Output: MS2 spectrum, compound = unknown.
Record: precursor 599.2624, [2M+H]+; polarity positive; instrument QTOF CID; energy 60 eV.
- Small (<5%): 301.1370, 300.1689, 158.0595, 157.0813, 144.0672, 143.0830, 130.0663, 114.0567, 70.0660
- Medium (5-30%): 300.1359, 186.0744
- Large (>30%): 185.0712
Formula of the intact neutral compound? C16H17N3O3. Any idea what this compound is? (2R)-1-[1-(2-methylphenyl)-1H-pyrazole-4-carbonyl]pyrrolidine-2-carboxylic acid. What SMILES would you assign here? Cc1ccccc1-n1cc(C(=O)N2CCCC2C(=O)O)cn1.
